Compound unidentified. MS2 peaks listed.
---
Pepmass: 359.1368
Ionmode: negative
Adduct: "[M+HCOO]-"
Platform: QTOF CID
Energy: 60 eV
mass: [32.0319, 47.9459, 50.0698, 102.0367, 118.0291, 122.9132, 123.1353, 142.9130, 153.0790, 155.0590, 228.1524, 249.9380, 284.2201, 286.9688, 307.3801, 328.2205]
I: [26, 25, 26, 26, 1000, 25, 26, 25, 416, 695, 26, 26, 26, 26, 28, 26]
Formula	C16H18N4O3
Smiles	c1(C#N)ccccc1OCc1cn(CC2(O)CCCOC2)nn1
Name	2-({1-[(3-hydroxyoxan-3-yl)methyl]-1H-1,2,3-triazol-4-yl}methoxy)benzonitrile
